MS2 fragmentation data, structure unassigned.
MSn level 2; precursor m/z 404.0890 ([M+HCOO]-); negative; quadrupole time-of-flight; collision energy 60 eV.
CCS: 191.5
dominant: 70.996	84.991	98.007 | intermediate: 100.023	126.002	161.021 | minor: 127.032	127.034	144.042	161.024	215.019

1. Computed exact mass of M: 359.0915
2. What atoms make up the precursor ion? C16H17F3N3O4S-
3. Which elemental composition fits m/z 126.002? C5H4NOS-
4. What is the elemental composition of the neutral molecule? C15H16F3N3O2S
5. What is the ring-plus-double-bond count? 8
6. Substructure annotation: urea, benzene ring, thiazole, trifluoromethyl
7. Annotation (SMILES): C(NC(=O)NC(C)c1ccc(OC(F)(F)F)cc1)c1scnc1C
